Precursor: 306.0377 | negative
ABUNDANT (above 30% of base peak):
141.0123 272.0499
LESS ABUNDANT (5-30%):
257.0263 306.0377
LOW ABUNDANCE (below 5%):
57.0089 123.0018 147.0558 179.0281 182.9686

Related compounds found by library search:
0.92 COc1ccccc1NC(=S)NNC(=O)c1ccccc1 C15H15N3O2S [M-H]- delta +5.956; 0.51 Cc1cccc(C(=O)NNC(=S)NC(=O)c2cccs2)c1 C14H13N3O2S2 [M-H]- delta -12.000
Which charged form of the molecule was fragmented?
[M-H]-
Formula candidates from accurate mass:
C13H13N3O2S2 (+0.2 ppm), C10H9ClF3N5O (+0.7 ppm), C9H9F3N5O2P (+1.2 ppm), C6H10F4N5O3P (-2.5 ppm), C8H8F3N7OS (-4.4 ppm); 34 CHNOPSFCl formulas within 5 ppm
Q: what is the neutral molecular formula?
C13H13N3O2S2
Which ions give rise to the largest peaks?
141.0123 C5H5N2OS-
Propose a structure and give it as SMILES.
COc1ccc(NC(=S)NNC(=O)c2cccs2)cc1
Which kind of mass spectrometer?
Orbitrap ID-X
CE:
NCE 20%
